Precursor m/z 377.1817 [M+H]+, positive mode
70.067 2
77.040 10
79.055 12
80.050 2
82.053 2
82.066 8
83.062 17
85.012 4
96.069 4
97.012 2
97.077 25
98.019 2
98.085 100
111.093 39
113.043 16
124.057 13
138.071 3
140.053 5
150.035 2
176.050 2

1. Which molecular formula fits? C19H25FN4OS
2. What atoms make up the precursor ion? C19H26FN4OS+
3. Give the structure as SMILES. CC(C)c1cnc(CN2CCN(CC(=O)Nc3ccccc3F)CC2)s1
4. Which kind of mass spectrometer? Bruker timsTOF Pro 2
5. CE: 60 eV
6. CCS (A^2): 195.3
